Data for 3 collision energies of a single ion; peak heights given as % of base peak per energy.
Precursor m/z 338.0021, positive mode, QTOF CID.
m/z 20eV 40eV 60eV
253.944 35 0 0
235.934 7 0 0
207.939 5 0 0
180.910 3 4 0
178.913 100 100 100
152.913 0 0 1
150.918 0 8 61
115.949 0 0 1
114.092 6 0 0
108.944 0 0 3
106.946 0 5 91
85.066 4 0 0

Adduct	[M+H]+
Formula	C12H13Cl2NO4S
Smiles	O=C(O)CN(C(=O)c1cc(Cl)sc1Cl)C1CCOCC1
